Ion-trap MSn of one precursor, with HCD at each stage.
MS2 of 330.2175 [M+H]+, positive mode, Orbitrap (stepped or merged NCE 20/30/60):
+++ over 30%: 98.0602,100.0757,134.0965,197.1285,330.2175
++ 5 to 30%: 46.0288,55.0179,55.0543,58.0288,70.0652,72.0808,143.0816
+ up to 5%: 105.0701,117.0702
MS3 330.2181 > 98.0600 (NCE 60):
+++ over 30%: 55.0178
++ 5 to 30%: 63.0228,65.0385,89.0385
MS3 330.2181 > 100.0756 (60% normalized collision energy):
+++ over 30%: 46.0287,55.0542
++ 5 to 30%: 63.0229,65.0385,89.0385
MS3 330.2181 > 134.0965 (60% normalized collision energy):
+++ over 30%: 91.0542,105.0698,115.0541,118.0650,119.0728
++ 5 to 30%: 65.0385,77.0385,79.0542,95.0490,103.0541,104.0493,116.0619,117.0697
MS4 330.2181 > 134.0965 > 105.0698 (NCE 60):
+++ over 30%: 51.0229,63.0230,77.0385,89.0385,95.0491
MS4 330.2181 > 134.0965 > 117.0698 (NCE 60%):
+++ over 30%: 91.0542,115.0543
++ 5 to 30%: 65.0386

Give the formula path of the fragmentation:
C19H28N3O2+ -(C14H20N2O)-> C5H8NO+
C19H28N3O2+ -(C14H18N2O)-> C5H10NO+
C19H28N3O2+ -(C10H16N2O2)-> C9H12N+ -(CH3N)-> C8H9+
C19H28N3O2+ -(C10H16N2O2)-> C9H12N+ -(H3N)-> C9H9+
From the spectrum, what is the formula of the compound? C19H27N3O2
Candidate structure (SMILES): CCC(CNC(=O)C1CCCC(=O)N1)N1CCc2ccccc2C1
